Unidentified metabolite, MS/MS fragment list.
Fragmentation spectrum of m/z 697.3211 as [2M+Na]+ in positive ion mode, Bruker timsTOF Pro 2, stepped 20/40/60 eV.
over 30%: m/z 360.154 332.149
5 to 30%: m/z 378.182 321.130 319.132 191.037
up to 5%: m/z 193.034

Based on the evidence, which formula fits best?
C17H19N7O
Write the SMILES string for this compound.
O=C(c1ccc(-n2cnnn2)cc1)N1CCCCC1Cn1cccn1
